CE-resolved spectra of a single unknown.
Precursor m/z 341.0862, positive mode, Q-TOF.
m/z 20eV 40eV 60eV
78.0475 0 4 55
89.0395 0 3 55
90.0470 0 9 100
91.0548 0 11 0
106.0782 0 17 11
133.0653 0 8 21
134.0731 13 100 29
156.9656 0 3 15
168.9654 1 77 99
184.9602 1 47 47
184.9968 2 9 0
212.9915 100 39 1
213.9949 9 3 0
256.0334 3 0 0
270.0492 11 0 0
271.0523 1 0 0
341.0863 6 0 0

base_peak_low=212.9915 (C9H10BrO+); base_peak_high=90.0470 (C7H6+)
1. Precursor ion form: [M+H]+
2. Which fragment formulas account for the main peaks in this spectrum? 270.0492 C12H17BrNO+, 212.9915 C9H10BrO+, 184.9602 C7H6BrO+, 168.9654 C7H6Br+, 156.9656 C6H6Br+, 134.0731 C9H10O+, 133.0653 C9H9O+, 106.0782 C8H10+
3. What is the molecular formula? C15H21BrN2O2
4. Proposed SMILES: CCOc1ccc(Br)cc1CN(C(=O)C(C)N)C1CC1
